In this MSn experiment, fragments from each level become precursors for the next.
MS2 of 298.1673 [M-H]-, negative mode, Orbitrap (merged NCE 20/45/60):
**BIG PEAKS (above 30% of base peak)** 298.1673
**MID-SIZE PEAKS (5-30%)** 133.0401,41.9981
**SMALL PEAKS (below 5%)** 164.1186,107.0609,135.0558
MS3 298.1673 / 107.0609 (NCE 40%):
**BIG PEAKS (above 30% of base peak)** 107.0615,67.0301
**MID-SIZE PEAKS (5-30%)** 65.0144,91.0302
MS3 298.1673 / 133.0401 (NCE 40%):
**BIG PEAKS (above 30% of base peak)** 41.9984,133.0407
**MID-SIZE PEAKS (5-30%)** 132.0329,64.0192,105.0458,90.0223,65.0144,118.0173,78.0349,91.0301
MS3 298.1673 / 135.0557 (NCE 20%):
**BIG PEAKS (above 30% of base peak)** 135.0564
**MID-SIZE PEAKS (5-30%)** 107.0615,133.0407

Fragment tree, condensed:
C16H20N5O-, minus C10H13N3O gives C6H7N2-
C16H20N5O-, minus C9H15N3 gives C7H5N2O-
C16H20N5O-, minus C9H13N3 gives C7H7N2O-
Suggest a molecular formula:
C16H21N5O
Structure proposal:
Cc1cc(NC(=O)N2CCC(Cc3cnn(C)c3)C2)ccn1
